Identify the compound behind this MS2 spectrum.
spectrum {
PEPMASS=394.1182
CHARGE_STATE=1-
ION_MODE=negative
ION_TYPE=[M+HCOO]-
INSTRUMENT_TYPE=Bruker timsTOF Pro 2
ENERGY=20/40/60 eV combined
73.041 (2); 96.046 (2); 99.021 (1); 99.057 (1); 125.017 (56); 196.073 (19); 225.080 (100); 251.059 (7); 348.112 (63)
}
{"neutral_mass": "349.1193", "precursor_ion": "C18H21ClN3O5-", "formula": "C17H20ClN3O3", "rdbe": "9", "groups": "amide, urea, benzene ring, furan, aryl chloride", "name": "N-[1-(3-chlorophenyl)propan-2-yl]-2-({[(furan-2-yl)methyl]carbamoyl}amino)acetamide", "smiles": "C(=O)(NCC(=O)NC(C)Cc1cccc(Cl)c1)NCc1ccco1"}
